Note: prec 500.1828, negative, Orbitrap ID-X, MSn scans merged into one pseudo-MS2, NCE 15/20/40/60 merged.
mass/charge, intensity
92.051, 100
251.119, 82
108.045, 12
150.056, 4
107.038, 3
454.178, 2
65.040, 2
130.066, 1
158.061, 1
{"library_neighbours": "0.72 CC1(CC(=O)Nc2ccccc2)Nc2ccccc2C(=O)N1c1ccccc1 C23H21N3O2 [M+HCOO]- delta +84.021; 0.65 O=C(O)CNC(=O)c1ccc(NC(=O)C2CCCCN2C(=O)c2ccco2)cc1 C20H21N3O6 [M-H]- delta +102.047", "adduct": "[M+HCOO]-", "neutral_mass": "455.1845", "formula": "C27H25N3O4", "precursor_ion": "C28H26N3O6-", "fragments": "251.119 C16H15N2O-; 150.056 C8H8NO2-; 108.045 C6H6NO-; 107.038 C6H5NO-; 92.051 C6H6N-", "smiles": "CC(=O)N1CC(C(=O)N2c3ccccc3CCC2C(=O)Nc2ccccc2)Oc2ccccc21", "name": "1-(4-acetyl-3,4-dihydro-2H-1,4-benzoxazine-2-carbonyl)-N-phenyl-1,2,3,4-tetrahydroquinoline-2-carboxamide"}
